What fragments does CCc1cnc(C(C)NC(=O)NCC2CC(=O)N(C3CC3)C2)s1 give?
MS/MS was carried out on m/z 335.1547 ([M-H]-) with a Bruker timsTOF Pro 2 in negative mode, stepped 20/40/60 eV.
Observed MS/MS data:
abundant [>30%]: 112.023 [C5H6NS-]	234.120	249.138	335.153 [C16H23N4O2S-]
less abundant [5-30%]: 208.099	223.125
